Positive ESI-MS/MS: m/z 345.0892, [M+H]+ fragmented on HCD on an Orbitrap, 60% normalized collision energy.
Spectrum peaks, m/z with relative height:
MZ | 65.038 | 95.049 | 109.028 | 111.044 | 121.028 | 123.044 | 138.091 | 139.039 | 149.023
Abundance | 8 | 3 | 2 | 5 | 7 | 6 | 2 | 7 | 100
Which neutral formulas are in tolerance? C12H17ClN6O2S (-0.9 ppm), C9H15ClF2N6O4 (+2.3 ppm), C17H16N2O4S (-3.4 ppm), C17H13F5O2 (-4.8 ppm); 51 CHNOPSFCl formulas within 5 ppm
Formula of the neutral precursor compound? C17H16N2O4S
Label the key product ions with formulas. 149.023 C8H5O3+, 121.028 C7H5O2+, 65.038 C5H5+
What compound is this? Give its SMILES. Cc1cc(C)c(O)c(NC(=S)NC(=O)c2ccc3c(c2)OCO3)c1
Chemical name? N-[(2-hydroxy-3,5-dimethylphenyl)carbamothioyl]-1,3-benzodioxole-5-carboxamide
